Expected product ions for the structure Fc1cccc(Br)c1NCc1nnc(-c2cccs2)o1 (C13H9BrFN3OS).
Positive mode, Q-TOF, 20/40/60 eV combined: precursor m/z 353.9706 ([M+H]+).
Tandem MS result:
strong (>30%): 109.0109 110.9905 153.0125 165.0123 201.9668
medium (5-30%): 110.0085 122.0406 123.0488 154.9501 353.9718
weak (<5%): 75.0235 95.0299 102.0343 103.0421
Collision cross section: 168.9
